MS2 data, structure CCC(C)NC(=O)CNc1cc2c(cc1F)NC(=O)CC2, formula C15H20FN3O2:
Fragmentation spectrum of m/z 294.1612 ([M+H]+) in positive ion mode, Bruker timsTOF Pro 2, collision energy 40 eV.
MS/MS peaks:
+++ (over 30%): 193.0780 [C10H10FN2O+]. ++ (5 to 30%): 151.0672 [C8H8FN2+], 180.0699 [C9H9FN2O+]. + (up to 5%): 137.0635 [C8H8FN+].
CCS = 176.3
